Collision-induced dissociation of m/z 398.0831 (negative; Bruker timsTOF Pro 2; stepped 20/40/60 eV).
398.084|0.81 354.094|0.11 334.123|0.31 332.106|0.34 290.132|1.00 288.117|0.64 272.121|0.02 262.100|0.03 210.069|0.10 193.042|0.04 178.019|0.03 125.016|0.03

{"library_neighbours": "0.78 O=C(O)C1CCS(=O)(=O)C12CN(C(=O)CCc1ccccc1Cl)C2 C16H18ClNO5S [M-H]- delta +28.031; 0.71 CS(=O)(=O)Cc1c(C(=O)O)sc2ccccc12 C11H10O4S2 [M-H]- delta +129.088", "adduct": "[M-H]-", "neutral_mass": "399.0907", "formula": "C18H22ClNO5S", "fragments": "354.094 C17H21ClNO3S-; 334.123 C18H21ClNO3-; 332.106 C18H19ClNO3-; 290.132 C17H21ClNO-; 288.117 C17H19ClNO-; 210.069 C11H13ClNO-; 193.042 C11H10ClO-; 125.016 C7H6Cl-", "smiles": "CC(C)(Cc1cccc(Cl)c1)C(=O)N1CC2(C1)C(C(=O)O)CCS2(=O)=O"}
